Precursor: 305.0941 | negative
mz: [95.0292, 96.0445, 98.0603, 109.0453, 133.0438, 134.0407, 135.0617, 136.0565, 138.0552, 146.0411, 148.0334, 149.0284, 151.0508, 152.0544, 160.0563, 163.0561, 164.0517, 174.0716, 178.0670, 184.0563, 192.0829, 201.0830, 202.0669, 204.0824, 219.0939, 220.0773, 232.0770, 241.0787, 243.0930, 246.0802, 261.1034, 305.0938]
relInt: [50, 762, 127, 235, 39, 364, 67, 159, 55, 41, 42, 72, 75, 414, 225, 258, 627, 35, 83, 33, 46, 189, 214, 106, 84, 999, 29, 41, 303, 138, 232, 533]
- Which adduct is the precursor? [M-H]-
- Neutral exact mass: 306.1016
- Give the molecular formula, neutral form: C15H15FN2O4
- Annotated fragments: 261.1034 C14H14FN2O2-, 243.0930 C14H12FN2O-, 201.0830 C12H10FN2-, 164.0517 C9H7FNO-, 136.0565 C8H7FN-, 134.0407 C8H5FN-, 109.0453 C7H6F-, 96.0445 C5H6NO-
- What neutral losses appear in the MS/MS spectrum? CO2 (carbon dioxide) to 261.1034
- Substructures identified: carboxylic acid; amide; benzene ring; aryl fluoride
- Compound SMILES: Cc1nc(C)c(C(=O)N(CC(=O)O)Cc2ccc(F)cc2)o1
- MS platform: Bruker timsTOF Pro 2
- Which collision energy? stepped 20/40/60 eV
- CCS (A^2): 184.3
